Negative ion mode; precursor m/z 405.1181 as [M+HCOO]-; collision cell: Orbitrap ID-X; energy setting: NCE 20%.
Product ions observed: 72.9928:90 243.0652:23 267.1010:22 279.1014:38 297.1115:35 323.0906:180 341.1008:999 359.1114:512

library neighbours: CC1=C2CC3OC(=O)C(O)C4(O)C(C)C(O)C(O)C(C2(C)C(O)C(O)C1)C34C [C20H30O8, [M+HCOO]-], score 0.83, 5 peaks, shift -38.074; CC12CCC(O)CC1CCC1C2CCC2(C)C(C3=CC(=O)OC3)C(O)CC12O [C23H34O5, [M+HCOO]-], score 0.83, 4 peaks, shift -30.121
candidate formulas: C12H23ClF2N4O2S (+0.2 ppm), C17H26Cl2N2S (+1.4 ppm), C19H20O7 (-2.8 ppm), C15H21F5O2S (+4.6 ppm), C13H24ClF2N2O3P (+5.0 ppm); 52 CHNOPSFCl formulas within 5 ppm
formula: C19H20O7
precursor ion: C20H21O9-
rdbe: 10
smiles: c1ccc(O)c2c1C(=O)C13OC1(C(O)CC1(O)CC(C)CC(=O)C13)C2O
